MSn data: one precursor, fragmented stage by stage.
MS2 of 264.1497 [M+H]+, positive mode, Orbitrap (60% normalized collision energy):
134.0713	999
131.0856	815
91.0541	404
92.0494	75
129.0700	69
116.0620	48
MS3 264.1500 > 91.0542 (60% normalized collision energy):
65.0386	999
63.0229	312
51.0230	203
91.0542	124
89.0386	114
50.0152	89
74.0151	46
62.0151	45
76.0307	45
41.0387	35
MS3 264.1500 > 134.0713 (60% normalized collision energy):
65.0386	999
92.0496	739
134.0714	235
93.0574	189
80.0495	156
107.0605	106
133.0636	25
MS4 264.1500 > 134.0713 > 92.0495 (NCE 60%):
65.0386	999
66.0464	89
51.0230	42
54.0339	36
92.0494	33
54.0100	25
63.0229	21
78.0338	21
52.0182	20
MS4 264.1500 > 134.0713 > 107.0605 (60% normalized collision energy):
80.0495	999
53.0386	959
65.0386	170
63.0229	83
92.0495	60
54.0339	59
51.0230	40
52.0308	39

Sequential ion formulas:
C17H18N3+ -(C10H11N3)-> C7H7+
C17H18N3+ -(C10H10)-> C7H8N3+ -(CH2N2)-> C6H6N+
C17H18N3+ -(C10H10)-> C7H8N3+ -(CHN)-> C6H7N2+
What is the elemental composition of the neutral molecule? C17H17N3
Proposed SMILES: c1ccc2c(c1)CCCC2Nc1nc2ccccc2[nH]1
